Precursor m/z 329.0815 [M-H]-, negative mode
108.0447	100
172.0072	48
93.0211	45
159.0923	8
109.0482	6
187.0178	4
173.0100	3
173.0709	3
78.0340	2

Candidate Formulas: C8H17Cl2FN8O (+0.4 ppm), C13H18N2O6S (+0.7 ppm), C14H14N6O2S (-3.4 ppm), C9H12ClFN10O (+6.0 ppm); 83 CHNOPSFCl formulas within 10 ppm
Formula: C13H18N2O6S
Fragments: 187.0178 C6H7N2O3S-, 172.0072 C6H6NO3S-, 108.0447 C6H6NO-
Smiles: COCC1(C(=O)O)CCCN1S(=O)(=O)c1cncc(OC)c1
Instrument: Bruker timsTOF Pro 2
Collision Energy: 40 eV
Ccs: 166.6
